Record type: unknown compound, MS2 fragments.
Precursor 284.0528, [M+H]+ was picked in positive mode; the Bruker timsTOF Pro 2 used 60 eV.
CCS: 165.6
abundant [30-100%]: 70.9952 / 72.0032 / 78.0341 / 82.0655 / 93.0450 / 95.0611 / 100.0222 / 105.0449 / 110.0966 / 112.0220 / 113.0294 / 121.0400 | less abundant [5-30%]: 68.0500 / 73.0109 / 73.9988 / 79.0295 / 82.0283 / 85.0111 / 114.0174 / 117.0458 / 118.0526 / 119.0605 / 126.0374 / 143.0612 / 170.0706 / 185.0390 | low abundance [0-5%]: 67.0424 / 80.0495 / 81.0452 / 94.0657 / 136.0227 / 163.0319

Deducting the [M+H]+ adduct from the precursor gives 284.0528 - 1.0073 = 283.0455 Da.
The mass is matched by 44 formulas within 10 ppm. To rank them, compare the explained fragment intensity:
C8H11F2N3O4S +6.0 ppm, 100%
C11H13N3O2S2 +2.1 ppm, 99%
C8H12ClF2N5S -5.2 ppm, 97%
C6H8F3N7OS -2.8 ppm, 95%
Rather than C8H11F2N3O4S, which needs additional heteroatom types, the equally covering C11H13N3O2S2 is selected (+2.1 ppm, RDBE 7).
Interpretation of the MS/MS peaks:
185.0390 C7H9N2O2S+, loss of C4H5NS
113.0294 C5H7NS+, loss of C6H7N2O2S
112.0220 C5H6NS+, loss of C6H8N2O2S
105.0449 C6H5N2+, loss of C5H9NO2S2
100.0222 C4H6NS+, loss of C7H8N2O2S
95.0611 C5H7N2+, loss of C6H7NO2S2
93.0450 C5H5N2+, loss of C6H9NO2S2
80.0495 C5H6N+, loss of C6H8N2O2S2
78.0341 C5H4N+, loss of C6H10N2O2S2
For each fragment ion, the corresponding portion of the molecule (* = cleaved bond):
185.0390 *CNc1ccc(S(C)(=O)=O)nc1
113.0294 *Cc1nc(C)cs1
112.0220 *Cc1nc(C)cs1
105.0449 *CNc1ccc(*)nc1
Spectrum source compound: Cc1csc(CNc2ccc(S(C)(=O)=O)nc2)n1, C11H13N3O2S2.
